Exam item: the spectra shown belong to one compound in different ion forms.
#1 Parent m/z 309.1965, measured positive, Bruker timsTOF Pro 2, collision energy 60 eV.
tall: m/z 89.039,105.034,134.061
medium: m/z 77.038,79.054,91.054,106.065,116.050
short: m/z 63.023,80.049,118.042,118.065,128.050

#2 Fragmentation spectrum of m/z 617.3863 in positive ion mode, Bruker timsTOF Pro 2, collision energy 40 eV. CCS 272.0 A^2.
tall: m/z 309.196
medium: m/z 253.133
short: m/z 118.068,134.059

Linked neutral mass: 308.1892 from 309.1965 as [M+H]+; 308.1895 from 617.3863 as [2M+H]+
- Best-fit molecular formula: C20H24N2O
- Exercise: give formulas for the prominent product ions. from the [2M+H]+ precursor, 309.196 C20H25N2O+; 253.133 C16H17N2O+
- Which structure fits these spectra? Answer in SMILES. CC(C)(C)c1ccc2c(c1)CCN2C(=O)c1ccc(CN)cc1
- Proposed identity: 1-[4-(5-tert-butyl-2,3-dihydro-1H-indole-1-carbonyl)phenyl]methanamine
